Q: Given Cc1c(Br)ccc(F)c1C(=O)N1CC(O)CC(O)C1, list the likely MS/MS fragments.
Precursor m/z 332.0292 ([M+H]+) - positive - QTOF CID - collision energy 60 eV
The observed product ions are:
30-100%: 186.9562 / 108.0377 / 214.9511 / 107.0304
5-30%: 136.0327
0-5%: 136.0393 / 88.0307 / 170.0836
